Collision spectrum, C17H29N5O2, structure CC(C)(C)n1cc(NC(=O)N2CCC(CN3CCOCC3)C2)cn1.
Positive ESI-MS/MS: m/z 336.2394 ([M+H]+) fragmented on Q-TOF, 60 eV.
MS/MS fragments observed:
High (above 30% of base peak) | 100.0763
Mid (5-30%) | 84.0814, 110.0354
Low (below 5%) | 70.0659
Ion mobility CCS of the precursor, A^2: 185.4
